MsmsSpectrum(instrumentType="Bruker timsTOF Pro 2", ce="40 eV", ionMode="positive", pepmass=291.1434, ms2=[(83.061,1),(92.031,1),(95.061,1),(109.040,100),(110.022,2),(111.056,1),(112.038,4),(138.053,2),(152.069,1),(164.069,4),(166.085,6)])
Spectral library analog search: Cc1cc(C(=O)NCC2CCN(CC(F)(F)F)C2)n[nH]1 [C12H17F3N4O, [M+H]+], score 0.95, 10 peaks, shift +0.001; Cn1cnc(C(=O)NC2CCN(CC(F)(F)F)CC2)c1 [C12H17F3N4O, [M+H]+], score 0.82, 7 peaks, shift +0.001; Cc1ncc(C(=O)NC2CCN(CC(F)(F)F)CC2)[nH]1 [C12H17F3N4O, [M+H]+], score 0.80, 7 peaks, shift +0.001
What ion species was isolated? [M+H]+
Formulas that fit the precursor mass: C12H17F3N4O (+2.3 ppm), C8H19N8O2P (-2.5 ppm), C14H26O2S2 (-4.5 ppm), C15H16F2N4 (+6.3 ppm); 20 CHNOPSFCl formulas within 10 ppm
Formula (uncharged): C12H17F3N4O
Which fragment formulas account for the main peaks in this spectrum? 166.085 C7H11F3N+, 164.069 C7H9F3N+, 112.038 C3H5F3N+, 109.040 C5H5N2O+
Structure, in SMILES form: Cn1nccc1C(=O)NCC1CCN(CC(F)(F)F)C1
